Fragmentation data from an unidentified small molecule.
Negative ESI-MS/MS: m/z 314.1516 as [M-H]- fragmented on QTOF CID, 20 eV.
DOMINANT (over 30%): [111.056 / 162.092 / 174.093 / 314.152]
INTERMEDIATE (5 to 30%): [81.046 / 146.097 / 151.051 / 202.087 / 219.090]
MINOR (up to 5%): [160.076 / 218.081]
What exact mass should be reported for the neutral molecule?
315.1583
Identify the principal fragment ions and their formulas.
174.093 C11H12NO-; 162.092 C10H12NO-; 111.056 C5H7N2O-
Loss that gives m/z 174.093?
C6H8N2O2
Anyone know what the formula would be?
C17H21N3O3
Determine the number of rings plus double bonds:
9
Proposed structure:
CC1CCN(C(=O)COCc2ccnn2C)c2c(O)cccc21
